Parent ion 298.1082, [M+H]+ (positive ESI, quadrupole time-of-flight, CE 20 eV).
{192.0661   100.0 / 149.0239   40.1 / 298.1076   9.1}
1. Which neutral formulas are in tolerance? C17H15NO4 (+2.7 ppm), C15H17F2NOS (+3.5 ppm), C14H19NO4S (-8.6 ppm); 35 CHNOPSFCl formulas within 10 ppm
2. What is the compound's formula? C17H15NO4
3. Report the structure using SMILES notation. O=C(c1cccc(C(=O)O)c1)N1CCOc2ccccc2C1
